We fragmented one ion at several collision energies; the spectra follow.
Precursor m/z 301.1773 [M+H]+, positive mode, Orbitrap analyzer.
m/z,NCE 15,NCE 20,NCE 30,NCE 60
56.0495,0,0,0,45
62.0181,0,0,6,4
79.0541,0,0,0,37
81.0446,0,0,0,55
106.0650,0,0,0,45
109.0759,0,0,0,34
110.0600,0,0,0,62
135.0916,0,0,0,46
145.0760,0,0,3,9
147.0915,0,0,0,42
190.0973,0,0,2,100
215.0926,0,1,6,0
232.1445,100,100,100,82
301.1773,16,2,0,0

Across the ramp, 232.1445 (C13H18N3O+) is the base peak at the low end and 190.0973 (C10H12N3O+) at the high end.
formula	C15H20N6O
smiles	O=C(CCCn1cncn1)N1CCn2nc(C3CC3)cc2C1
